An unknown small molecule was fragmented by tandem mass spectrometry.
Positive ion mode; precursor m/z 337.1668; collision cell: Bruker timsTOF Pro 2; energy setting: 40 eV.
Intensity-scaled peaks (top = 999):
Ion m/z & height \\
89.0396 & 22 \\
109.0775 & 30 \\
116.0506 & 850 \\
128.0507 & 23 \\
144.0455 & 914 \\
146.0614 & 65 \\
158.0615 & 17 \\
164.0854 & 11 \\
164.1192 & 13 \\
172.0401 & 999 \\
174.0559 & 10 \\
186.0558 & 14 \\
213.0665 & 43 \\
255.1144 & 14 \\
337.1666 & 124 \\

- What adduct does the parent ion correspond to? [M+H]+
- What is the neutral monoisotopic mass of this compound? 336.1586
- Ion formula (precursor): C19H21N4O2+
- Fragment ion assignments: 213.0665 C12H9N2O2+; 172.0401 C10H6NO2+; 146.0614 C9H8NO+; 144.0455 C9H6NO+; 116.0506 C8H6N+; 109.0775 C6H9N2+
- The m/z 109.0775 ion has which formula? C6H9N2+
- How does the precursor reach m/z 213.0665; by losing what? C7H12N2
- Composition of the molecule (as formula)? C19H20N4O2
- Count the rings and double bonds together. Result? 12
- What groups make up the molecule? amide; phenol; benzene ring; pyridine; piperidine; pyrazole
- Top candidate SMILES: Cn1nccc1C1CCN(C(=O)c2cc(O)nc3ccccc23)CC1
